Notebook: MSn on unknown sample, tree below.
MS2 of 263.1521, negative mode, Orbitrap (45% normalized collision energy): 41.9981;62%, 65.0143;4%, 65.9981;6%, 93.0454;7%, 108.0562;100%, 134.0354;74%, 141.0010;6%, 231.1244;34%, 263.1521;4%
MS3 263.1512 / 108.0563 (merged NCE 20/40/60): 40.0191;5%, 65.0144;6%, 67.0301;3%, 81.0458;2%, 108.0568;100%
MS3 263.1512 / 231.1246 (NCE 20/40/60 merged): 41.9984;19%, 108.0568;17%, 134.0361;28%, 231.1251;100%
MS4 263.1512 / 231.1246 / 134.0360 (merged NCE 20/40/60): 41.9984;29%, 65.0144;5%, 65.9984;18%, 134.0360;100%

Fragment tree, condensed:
C13H19N4O2-, minus C8H13NO2 gives C5H6N3-
C13H19N4O2-, minus CH4O gives C12H15N4O-, minus C6H11N gives C6H4N3O-
ADDUCT: [M-H]-
FORMULA: C13H20N4O2
SMILES: COC1(C)CCCN(C(=O)Nc2ccnnc2C)C1
